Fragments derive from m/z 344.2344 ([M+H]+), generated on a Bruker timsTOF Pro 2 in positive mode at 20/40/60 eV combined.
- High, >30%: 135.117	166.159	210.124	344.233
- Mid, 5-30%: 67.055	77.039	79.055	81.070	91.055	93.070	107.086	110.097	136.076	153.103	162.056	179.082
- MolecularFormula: C20H29N3O2
- Fragment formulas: 210.124 C10H16N3O2+; 179.082 C9H11N2O2+; 166.159 C11H20N+; 162.056 C9H8NO2+; 135.117 C10H15+; 107.086 C8H11+; 93.070 C7H9+; 79.055 C6H7+
- SMILES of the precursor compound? CCc1c(C(=O)N(C)C2C3CC4CC(C3)CC2C4)[nH]c(C)c1C(N)=O
